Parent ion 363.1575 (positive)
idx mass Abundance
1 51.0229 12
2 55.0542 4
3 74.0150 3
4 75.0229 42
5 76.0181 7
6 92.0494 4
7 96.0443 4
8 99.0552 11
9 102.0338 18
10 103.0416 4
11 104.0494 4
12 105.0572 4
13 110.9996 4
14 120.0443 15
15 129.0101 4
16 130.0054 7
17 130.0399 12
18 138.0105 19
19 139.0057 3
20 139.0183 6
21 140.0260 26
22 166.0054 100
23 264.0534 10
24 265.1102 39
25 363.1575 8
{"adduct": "[M+H]+", "neutral_mass": "362.1510", "formula": "C18H23ClN4O2", "fragments": "265.1102 C14H18ClN2O+, 166.0054 C8H5ClNO+, 75.0229 C6H3+", "rdbe": "9", "groups": "amide; aniline nitrogen; benzene ring; piperidine; aryl chloride", "smiles": "Clc1cc(NCc2nnc(CC)o2)ccc1C(=O)N1CCCCC1C", "instrument": "Orbitrap ID-X, MSn scans merged into one pseudo-MS2", "collision_energy": "stepped or merged NCE 20/30/40/60"}
